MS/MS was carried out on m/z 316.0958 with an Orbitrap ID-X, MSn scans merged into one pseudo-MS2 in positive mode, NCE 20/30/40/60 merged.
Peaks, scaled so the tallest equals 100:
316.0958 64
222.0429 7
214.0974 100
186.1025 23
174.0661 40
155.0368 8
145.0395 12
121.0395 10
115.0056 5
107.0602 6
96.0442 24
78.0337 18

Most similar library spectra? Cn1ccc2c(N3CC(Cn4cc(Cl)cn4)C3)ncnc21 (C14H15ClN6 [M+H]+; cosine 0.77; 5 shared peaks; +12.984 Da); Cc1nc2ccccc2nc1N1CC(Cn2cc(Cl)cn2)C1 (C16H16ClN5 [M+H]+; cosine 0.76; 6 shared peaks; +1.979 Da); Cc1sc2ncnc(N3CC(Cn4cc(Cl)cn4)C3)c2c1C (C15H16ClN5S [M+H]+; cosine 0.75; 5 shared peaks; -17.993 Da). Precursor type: [M+H]+. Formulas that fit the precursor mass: C14H14N5O2P (0.0 ppm), C15H14ClN5O (-0.5 ppm), C10H19FNO7P (+0.7 ppm), C15H13F4NO2 (+0.9 ppm), C12H17N3O5S (-1.2 ppm); 28 CHNOPSFCl formulas within 5 ppm. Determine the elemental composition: C15H14ClN5O. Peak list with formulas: 214.0974 C12H12N3O+, 186.1025 C11H12N3+, 174.0661 C9H8N3O+, 145.0395 C8H5N2O+, 78.0337 C5H4N+. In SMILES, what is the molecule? N1(c2cc(=O)n3ccccc3n2)CC(Cn2cc(Cl)cn2)C1.
